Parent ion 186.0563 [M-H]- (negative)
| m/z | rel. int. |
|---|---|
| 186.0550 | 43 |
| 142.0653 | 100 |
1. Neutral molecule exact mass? 187.0633
2. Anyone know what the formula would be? C11H9NO2
3. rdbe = 8
4. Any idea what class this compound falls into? Organoheterocyclic compounds / Indoles and derivatives
5. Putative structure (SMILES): O=C(O)C=Cc1c[nH]c2ccccc12
6. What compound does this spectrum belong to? 3-Indoleacrylic acid
7. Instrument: Orbitrap ID-X
8. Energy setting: NCE 20%
